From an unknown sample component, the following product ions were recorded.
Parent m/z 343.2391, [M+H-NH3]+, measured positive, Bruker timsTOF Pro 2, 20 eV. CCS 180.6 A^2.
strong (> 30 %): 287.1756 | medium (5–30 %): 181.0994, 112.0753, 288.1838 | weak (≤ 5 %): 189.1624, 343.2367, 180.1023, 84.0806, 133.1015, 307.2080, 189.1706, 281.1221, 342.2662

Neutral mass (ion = [M+H-NH3]+): 343.2391 + 16.0193 = 359.2584 Da.
Mass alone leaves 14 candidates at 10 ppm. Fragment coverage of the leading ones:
C14H33N9S +1.1 ppm, 80%
C21H33N3O2 +3.0 ppm, 84%
C11H31F2N9O2 +4.2 ppm, 77%
C16H34ClN7 +5.4 ppm, 77%
C14H30FN9O +7.3 ppm, 79%
Consensus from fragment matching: C21H33N3O2 (+3.0 ppm error, RDBE 7).
Major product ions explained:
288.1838 C17H24N2O2+, loss of C4H7
287.1756 C17H23N2O2+, loss of butene (C4H8)
189.1624 C14H21+, loss of C7H10N2O2
112.0753 C6H10NO+, loss of C15H21NO
What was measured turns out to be Cc1cc(C(C)(C)C)cc(C)c1CCNC(=O)C1CCN(C(N)=O)CC1, i.e. C21H33N3O2.
